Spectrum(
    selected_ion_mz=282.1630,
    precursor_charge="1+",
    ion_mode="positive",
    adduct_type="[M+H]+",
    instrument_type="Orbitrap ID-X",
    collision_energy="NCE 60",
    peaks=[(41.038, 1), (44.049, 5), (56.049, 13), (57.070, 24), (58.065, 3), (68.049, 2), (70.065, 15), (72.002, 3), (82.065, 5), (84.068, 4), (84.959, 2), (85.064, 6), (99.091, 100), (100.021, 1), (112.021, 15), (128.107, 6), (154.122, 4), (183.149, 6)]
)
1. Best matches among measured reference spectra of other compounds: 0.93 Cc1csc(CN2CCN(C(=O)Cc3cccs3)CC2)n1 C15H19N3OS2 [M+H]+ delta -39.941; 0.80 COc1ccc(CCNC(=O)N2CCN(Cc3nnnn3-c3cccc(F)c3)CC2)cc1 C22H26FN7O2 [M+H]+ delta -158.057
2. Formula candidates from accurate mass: C12H25FNO3P (+0.4 ppm), C14H23N3OS (-1.6 ppm), C11H21F2N3O3 (+2.2 ppm), C7H20FN9S (+3.9 ppm), C15H24NO2P (+4.5 ppm); 7 CHNOPSFCl formulas within 5 ppm
3. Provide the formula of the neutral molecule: C14H23N3OS
4. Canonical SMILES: CCCCC(=O)N1CCN(Cc2nc(C)cs2)CC1
